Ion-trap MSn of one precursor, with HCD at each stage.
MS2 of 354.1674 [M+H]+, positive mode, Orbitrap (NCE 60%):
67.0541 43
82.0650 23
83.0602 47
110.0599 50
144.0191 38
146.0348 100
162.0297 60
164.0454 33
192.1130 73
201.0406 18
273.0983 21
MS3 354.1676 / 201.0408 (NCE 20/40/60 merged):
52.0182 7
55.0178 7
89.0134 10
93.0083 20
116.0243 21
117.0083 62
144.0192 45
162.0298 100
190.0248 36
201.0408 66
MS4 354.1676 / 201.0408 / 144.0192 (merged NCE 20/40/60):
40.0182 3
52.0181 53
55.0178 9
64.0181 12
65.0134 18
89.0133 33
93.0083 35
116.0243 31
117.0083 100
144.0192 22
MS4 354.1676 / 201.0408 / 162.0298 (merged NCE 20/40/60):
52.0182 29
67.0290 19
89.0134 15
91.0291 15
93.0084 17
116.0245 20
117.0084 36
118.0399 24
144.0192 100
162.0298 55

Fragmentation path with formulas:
C17H20N7O2+, minus C8H15N3 gives C9H5N4O2+, minus C2H3NO gives C7H2N3O+
C17H20N7O2+, minus C8H15N3 gives C9H5N4O2+, minus C2HN gives C7H4N3O2+
MolecularFormula: C17H19N7O2
Structure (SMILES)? c1(C(N)=O)cnn2c(C(=O)N3CCCC(n4cc(C)cn4)C3)ccnc12
